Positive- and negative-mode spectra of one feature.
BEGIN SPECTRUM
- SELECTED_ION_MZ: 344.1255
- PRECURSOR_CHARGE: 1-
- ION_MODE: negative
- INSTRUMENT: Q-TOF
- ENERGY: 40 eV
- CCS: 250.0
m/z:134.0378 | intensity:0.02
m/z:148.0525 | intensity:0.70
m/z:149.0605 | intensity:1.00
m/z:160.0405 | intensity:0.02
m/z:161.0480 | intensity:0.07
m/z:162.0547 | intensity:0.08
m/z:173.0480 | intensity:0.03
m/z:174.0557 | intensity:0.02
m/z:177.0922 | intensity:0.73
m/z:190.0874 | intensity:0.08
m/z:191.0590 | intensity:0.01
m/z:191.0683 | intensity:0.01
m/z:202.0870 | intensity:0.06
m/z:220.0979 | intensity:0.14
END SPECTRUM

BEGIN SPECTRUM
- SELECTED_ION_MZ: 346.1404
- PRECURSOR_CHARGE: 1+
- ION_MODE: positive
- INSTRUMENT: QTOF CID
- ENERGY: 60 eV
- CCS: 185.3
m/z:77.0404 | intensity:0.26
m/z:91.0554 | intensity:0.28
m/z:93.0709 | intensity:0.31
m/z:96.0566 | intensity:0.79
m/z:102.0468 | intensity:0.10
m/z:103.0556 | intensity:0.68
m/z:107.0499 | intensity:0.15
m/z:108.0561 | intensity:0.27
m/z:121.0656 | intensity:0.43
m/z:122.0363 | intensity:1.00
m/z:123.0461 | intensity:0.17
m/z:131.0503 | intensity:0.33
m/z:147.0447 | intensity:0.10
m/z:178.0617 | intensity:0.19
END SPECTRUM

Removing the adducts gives 345.1328 from 344.1255 as [M-H]-; 345.1331 from 346.1404 as [M+H]+.
formula	C17H19N3O5
fragments	from the [M+H]+ precursor, 131.0503 C9H7O+, 122.0363 C5H4N3O+, 121.0656 C8H9O+, 103.0556 C8H7+, 96.0566 C4H6N3+
smiles	CCOc1cccc2c1OCC(C(=O)Nc1ccn(CC(=O)O)n1)C2
